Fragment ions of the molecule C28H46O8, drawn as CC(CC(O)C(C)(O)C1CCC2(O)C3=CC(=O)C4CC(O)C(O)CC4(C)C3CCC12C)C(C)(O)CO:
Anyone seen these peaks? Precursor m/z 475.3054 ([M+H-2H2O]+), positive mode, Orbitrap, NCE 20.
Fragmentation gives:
Dominant [above 30% of base peak]:
229.1437	301.1798	371.2231	457.2945	475.3058
Intermediate [5-30%]:
399.2552
